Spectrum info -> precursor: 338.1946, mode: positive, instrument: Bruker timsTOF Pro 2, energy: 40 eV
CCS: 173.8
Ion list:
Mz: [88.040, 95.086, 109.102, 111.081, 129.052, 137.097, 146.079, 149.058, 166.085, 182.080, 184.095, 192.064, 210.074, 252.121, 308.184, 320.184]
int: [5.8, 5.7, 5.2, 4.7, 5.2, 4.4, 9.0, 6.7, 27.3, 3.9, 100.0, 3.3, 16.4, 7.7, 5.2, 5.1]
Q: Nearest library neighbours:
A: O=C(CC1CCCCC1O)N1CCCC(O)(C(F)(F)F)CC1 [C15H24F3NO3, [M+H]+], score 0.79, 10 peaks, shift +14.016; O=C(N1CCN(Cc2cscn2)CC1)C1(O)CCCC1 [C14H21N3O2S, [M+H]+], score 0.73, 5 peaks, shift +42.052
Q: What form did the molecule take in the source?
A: [M+H]+
Q: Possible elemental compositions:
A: C16H26F3NO3 (+2.5 ppm), C22H27NS (+2.7 ppm), C18H27NO5 (-4.7 ppm); 26 CHNOPSFCl formulas within 10 ppm
Q: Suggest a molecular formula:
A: C16H26F3NO3
Q: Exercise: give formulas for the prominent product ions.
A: 252.121 C11H17F3NO2+, 210.074 C8H11F3NO2+, 184.095 C7H13F3NO+, 166.085 C7H11F3N+, 146.079 C7H10F2N+
Q: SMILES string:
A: C1CC(CCCC(=O)N2CCCC(O)(C(F)(F)F)CC2)CCO1
